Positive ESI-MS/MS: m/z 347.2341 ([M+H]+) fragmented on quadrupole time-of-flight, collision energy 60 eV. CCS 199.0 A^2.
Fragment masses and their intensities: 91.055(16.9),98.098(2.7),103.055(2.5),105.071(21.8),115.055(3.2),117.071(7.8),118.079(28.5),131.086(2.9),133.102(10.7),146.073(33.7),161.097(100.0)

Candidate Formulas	C17H31FN2O4 (+0.1 ppm), C20H30N2O3 (+3.4 ppm), C18H27FN6 (-3.8 ppm), C15H28F2N6O (-7.1 ppm); 19 CHNOPSFCl formulas within 10 ppm
Formula	C20H30N2O3
Smiles	CC1CN(C(=O)CCNC(=O)c2ccc(C(C)(C)C)cc2)CC(C)O1
